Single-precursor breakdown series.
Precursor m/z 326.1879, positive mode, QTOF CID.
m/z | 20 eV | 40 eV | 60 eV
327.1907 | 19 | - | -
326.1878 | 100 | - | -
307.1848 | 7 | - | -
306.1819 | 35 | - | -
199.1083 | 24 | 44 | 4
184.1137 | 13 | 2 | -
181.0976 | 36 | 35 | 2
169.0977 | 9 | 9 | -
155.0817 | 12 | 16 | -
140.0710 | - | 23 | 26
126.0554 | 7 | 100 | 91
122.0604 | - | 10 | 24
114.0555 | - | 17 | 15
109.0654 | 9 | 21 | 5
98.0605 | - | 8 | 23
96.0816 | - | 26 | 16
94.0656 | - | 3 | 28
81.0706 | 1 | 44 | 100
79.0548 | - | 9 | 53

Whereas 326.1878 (C16H25FN3O3+) is the most intense fragment under gentle conditions, 81.0706 (C6H9+) prevails under harsh ones.
1. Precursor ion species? [M+H]+
2. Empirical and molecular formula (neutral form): C16H24FN3O3
3. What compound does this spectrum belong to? 1-[1-(1-fluorocyclohexanecarbonyl)azetidin-3-yl]-N-methyl-5-oxopyrrolidine-3-carboxamide
4. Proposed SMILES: CNC(=O)C1CC(=O)N(C2CN(C(=O)C3(F)CCCCC3)C2)C1
